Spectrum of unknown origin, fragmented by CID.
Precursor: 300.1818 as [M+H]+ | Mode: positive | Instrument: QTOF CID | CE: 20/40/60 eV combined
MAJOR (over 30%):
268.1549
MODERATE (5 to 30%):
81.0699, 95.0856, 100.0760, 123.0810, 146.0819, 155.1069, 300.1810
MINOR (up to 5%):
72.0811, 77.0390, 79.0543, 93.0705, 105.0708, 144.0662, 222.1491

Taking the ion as [M+H]+, the neutral mass is 300.1818 - 1.0073 = 299.1745 Da.
Of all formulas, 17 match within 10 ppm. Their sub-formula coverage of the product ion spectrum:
C16H21N5O -0.3 ppm, 86%
C8H25N7O3S +1.9 ppm, 72%
C15H25NO5 +4.2 ppm, 100%
C16H26FNOS +8.7 ppm, 79%
Result: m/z 144.0662 explained (C6H10NO3+, C15H25NO5); not explained (C16H21N5O).
Preferred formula C15H25NO5 -- +4.2 ppm, RDBE 4, strongest fragment support.
How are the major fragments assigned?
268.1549 C14H22NO4+, loss of methanol (CH4O)
155.1069 C9H15O2+, loss of C6H11NO3
146.0819 C6H12NO3+, loss of C9H14O2
144.0662 C6H10NO3+, loss of C9H16O2
123.0810 C8H11O+, loss of C7H15NO4
100.0760 C5H10NO+, loss of C10H16O4; methylene-morpholinium
95.0856 C7H11+, loss of C8H15NO5
81.0699 C6H9+, loss of C9H17NO5
79.0543 C6H7+, loss of C9H19NO5
Fragmentation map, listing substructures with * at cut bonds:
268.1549 *C1CCCC(CC(=O)N2CC(C)OC(C(=O)O)C2)C1
155.1069 *C(=O)CC1CCCC(OC)C1
146.0819 *N1CC(C)OC(C(=O)O)C1
144.0662 *N1CC(C)OC(C(=O)O)C1
Answer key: rac-(2R,6R)-4-[2-(3-methoxycyclohexyl)acetyl]-6-methylmorpholine-2-carboxylic acid (C15H25NO5); SMILES COC1CCCC(CC(=O)N2CC(C)OC(C(=O)O)C2)C1
